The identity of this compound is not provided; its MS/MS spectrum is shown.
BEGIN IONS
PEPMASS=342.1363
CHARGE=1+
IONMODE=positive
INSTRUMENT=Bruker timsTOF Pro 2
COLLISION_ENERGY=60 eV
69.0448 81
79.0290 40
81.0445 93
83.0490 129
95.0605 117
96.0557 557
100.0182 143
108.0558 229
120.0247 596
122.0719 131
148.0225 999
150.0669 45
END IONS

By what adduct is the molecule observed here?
[M+H]+
Which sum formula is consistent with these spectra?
C17H16FN5O2
Structure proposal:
N#Cc1cc(C(=O)NC2CCOCC2Nc2ccncn2)ccc1F
